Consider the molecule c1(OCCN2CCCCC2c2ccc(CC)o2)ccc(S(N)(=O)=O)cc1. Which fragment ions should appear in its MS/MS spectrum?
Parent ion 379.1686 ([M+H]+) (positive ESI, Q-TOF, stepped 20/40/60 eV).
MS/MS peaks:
strong (>30%): 163.1124 [C11H15O+] 379.1690 [C19H27N2O4S+]
medium (5-30%): 91.0551 [C7H7+] 109.0657 [C7H9O+]
weak (<5%): 79.0553 [C6H7+] 93.0707 [C7H9+] 105.0705 [C8H9+] 107.0498 [C7H7O+] 107.0861 [C8H11+] 117.0705 [C9H9+] 122.0978 [C8H12N+] 135.0812 [C9H11O+] 145.1019 [C11H13+] 212.0382 [C9H10NO3S+] 307.1120 [C15H19N2O3S+]
